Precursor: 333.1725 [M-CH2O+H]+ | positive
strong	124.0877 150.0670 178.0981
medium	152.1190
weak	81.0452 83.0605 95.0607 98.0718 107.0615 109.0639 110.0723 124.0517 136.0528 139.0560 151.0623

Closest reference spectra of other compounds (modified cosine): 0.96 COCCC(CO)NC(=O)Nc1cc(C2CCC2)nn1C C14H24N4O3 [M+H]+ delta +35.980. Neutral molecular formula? C21H22N4O2. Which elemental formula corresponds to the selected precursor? C20H21N4O+. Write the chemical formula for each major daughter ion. 150.0670 C7H8N3O+, 124.0877 C6H10N3+. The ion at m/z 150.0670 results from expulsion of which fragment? C13H13N. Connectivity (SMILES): COc1ccccc1-c1nn(C)cc1C(=O)N1CCN(C)c2ccccc21. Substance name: 1-[3-(2-methoxyphenyl)-1-methyl-1H-pyrazole-4-carbonyl]-4-methyl-1,2,3,4-tetrahydroquinoxaline. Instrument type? Bruker timsTOF Pro 2. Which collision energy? 40 eV. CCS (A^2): 184.9.
